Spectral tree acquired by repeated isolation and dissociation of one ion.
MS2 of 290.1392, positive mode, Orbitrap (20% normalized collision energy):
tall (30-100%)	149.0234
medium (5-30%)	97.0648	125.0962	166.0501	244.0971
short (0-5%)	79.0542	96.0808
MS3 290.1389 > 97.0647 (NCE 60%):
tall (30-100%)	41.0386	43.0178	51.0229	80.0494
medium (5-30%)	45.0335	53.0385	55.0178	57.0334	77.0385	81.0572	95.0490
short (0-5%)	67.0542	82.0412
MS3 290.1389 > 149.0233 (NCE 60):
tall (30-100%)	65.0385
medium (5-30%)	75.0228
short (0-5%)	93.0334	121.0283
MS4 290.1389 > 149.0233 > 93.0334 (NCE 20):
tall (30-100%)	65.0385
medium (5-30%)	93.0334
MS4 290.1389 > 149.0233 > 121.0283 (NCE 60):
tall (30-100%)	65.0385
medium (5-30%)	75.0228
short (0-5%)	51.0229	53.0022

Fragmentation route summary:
C16H20NO4+ -(C10H11NO3)-> C6H9O+
C16H20NO4+ -(C8H15NO)-> C8H5O3+ -(C2O2)-> C6H5O+
C16H20NO4+ -(C8H15NO)-> C8H5O3+ -(CO)-> C7H5O2+
ADDUCT: [M+H]+
FORMULA: C16H19NO4
SMILES: CCOC1CC2(C1)CC2NC(=O)c1cccc(C(=O)O)c1
